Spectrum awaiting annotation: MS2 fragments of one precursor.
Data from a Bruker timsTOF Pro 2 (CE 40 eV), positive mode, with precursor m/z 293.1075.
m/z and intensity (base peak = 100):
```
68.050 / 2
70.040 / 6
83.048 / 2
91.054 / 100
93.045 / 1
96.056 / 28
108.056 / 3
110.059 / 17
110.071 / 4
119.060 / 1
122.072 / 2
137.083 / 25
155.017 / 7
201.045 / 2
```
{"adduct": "[M+H]+", "formula": "C13H16N4O2S", "smiles": "Cc1ccc(S(=O)(=O)N2CCC(c3nnc[nH]3)C2)cc1", "name": "3-[1-(4-methylbenzenesulfonyl)pyrrolidin-3-yl]-4H-1,2,4-triazole"}
